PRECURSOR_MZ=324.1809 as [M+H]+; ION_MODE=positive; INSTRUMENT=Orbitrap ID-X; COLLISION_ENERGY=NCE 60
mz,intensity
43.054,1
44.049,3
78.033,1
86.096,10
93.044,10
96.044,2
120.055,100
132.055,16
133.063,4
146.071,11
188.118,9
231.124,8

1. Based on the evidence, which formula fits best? C18H21N5O
2. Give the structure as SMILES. CC(C)CC(NC(=O)Nc1ccccc1)c1nnc2ccccn12
